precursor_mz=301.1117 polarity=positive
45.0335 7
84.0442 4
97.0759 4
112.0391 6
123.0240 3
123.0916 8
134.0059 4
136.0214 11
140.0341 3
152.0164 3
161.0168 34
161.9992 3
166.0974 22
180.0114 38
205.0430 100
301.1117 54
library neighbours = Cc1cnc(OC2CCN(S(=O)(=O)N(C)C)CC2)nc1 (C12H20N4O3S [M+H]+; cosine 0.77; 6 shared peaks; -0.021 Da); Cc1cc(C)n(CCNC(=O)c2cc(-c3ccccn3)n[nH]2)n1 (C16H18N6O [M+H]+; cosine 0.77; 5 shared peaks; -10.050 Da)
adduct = [M+H]+
formula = C15H16N4OS
fragments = 205.0430 C10H9N2OS+, 166.0974 C8H12N3O+, 161.0168 C8H5N2S+
smiles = Cc1cc(C)n(CCNC(=O)c2nc3ccccc3s2)n1
instrument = Orbitrap ID-X
collision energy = NCE 20/30/60 merged
